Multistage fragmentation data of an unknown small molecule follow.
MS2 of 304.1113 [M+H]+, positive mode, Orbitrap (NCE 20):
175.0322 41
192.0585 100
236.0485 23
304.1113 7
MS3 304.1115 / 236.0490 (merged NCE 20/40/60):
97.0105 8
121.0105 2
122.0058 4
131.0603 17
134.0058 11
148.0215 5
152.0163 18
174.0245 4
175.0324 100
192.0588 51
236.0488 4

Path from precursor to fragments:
C15H18N3O2S+, minus C5H8 gives C10H10N3O2S+
- Deduce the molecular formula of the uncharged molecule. C15H17N3O2S
- Top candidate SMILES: O=C(NCc1nccnc1-c1ccsc1)OC1CCCC1
